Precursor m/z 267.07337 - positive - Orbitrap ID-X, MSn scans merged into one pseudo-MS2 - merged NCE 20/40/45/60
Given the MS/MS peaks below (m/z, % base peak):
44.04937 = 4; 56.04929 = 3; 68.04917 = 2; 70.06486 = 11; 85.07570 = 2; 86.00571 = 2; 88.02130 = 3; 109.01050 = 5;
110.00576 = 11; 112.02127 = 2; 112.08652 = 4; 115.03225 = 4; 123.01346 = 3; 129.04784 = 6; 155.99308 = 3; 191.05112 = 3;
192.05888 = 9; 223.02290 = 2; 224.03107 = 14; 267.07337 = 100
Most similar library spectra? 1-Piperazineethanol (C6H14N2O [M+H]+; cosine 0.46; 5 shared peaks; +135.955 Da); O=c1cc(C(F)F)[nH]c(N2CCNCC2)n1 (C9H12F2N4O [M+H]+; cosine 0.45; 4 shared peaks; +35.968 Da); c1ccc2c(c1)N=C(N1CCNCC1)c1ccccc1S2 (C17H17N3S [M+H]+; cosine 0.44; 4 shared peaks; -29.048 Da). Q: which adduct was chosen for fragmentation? [M+H]+. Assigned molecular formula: C11H14N4S2. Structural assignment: c1csc(C2=NN=C(N3CCNCC3)SC2)c1. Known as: ZERENEX ZXG007313.
